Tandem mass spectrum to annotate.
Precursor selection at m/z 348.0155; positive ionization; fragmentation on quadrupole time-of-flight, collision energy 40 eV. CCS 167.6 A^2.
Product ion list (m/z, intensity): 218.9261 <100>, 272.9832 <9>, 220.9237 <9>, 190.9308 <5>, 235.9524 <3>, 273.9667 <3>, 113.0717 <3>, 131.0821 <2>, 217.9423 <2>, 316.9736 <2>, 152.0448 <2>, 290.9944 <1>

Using [M+H]+, the arithmetic 348.0155 - 1.0073 gives 347.0082 Da for M.
Allowing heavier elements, C12H12BrF2N3O2 fits at +0.4 ppm (RDBE 7).
Main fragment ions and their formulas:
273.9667 C10H7BrF2NO+, loss of C2H6N2O
272.9832 C10H8BrF2N2+, loss of C2H5NO2
235.9524 C7H5BrF2NO+, loss of C5H8N2O
218.9261 C7H2BrF2O+, loss of C5H11N3O
190.9308 C6H2BrF2+, loss of C6H11N3O2
Fragments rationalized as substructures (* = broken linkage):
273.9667 *C1CN(C(=O)c2cc(F)cc(Br)c2F)C1
235.9524 *N(*)C(=O)c1cc(F)cc(Br)c1F
218.9261 *C(=O)c1cc(F)cc(Br)c1F
190.9308 *c1cc(F)cc(Br)c1F
Result: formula C12H12BrF2N3O2, SMILES CNC(=O)NC1CN(C(=O)c2cc(F)cc(Br)c2F)C1
